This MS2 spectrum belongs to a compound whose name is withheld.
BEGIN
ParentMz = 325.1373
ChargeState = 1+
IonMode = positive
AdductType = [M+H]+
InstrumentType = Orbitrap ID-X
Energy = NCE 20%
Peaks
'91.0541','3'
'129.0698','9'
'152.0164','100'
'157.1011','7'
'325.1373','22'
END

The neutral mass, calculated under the [M+H]+ assumption, is 325.1373 - 1.0073 = 324.1300 Da.
For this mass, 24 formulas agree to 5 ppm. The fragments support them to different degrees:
C19H20N2OS +1.2 ppm, 100%
C16H21FN2O2S -2.3 ppm, 100%
C9H18F2N8OS +2.4 ppm, 100%
C24H17F -4.3 ppm, 16%
Parsimony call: C19H20N2OS (+1.2 ppm, RDBE 11) beats C16H21FN2O2S, which covers the fragments equally but needs more heteroatom kinds.
Which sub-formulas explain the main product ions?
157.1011 C12H13+, loss of C7H8N2OS
152.0164 C7H6NOS+, loss of C12H15N
129.0698 C10H9+, loss of C9H12N2OS
91.0541 C7H7+, loss of C12H14N2OS; benzyl/tropylium
Substructure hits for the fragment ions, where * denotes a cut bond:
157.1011 *CC1(C*)CC(c2ccccc2)C1
152.0164 *C(=O)c1cccnc1SC
129.0698 *C1(*)CC(c2ccccc2)C1
91.0541 *C(*)c1ccccc1
Note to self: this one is CSc1ncccc1C(=O)N1CC2(CC(c3ccccc3)C2)C1, C19H20N2OS.
